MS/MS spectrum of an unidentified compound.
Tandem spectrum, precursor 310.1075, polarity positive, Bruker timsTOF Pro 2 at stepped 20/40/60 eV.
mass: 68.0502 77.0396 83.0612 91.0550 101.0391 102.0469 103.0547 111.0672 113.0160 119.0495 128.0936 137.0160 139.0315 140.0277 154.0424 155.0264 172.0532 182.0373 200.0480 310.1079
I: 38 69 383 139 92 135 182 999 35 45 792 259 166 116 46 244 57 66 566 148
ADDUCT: [M+H]+
PRECURSOR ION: C13H17ClN5O2+
FORMULA: C13H16ClN5O2
RDBE: 8
GROUPS: amide; alcohol; benzene ring; aryl chloride
SMILES: CC(C)(NC(=O)C(O)Cc1ccccc1Cl)c1nnn[nH]1
